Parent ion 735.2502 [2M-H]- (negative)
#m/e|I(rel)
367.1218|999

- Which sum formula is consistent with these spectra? C19H17FN4O3
- Calculated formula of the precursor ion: C38H33F2N8O6-
- Instrument: Bruker timsTOF Pro 2
- CE: 20 eV
- Collision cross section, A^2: 253.9
